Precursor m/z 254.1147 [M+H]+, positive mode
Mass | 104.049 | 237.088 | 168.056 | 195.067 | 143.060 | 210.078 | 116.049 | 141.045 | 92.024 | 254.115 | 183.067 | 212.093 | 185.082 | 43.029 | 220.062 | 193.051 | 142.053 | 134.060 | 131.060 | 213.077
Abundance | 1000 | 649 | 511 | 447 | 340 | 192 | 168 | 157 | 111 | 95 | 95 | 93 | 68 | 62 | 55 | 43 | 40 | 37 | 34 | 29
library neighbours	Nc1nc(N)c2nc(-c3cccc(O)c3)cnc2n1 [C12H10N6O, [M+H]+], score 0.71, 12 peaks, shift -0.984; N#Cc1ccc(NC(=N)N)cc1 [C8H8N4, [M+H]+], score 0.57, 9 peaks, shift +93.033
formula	C12H11N7
neutral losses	H3N (ammonia) to 237.088
class	Organoheterocyclic compounds / Pteridines and derivatives
smiles	c1ccccc1-c1nc2c(N)nc(N)nc2nc1N
name	triamterene
instrument	Orbitrap ID-X
collision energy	NCE 60
